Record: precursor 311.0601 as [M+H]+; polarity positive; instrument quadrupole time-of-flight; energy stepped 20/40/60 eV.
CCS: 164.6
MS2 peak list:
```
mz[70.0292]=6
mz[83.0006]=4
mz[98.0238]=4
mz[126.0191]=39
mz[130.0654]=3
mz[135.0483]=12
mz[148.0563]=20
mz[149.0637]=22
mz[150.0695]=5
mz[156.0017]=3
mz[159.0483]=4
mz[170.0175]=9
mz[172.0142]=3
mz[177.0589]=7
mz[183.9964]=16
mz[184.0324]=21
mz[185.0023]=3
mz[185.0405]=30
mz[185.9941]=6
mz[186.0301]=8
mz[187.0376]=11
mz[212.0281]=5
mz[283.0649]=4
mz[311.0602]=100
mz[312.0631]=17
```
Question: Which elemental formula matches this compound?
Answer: C14H12ClFN2O3
Question: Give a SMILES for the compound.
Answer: COc1cc(C(=O)N2CCCc3cc(Cl)cc(F)c32)on1
